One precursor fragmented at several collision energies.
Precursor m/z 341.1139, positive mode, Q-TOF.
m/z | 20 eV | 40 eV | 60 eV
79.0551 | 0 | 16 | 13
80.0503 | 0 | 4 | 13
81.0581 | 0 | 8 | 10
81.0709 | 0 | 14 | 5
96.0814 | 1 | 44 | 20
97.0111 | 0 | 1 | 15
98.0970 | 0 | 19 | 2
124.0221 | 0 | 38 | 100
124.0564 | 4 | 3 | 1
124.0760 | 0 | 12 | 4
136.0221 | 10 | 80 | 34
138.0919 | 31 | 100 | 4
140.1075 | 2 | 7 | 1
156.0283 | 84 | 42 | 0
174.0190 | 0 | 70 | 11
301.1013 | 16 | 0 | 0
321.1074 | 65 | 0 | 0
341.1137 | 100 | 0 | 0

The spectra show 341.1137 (C16H19F2N2O2S+) as the strongest signal at low energy, with 124.0221 (C6H6NS+) taking its place at high energy.
{"adduct": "[M+H]+", "fragments": "321.1074 C16H18FN2O2S+, 301.1013 C16H17N2O2S+, 174.0190 C7H6F2NS+, 156.0283 C7H7FNS+, 136.0221 C7H6NS+, 124.0760 C7H10NO+, 124.0221 C6H6NS+, 98.0970 C6H12N+", "formula": "C16H18F2N2O2S", "smiles": "CCC(C(=O)Nc1ccc(SC(F)F)cc1)c1c(C)noc1C"}
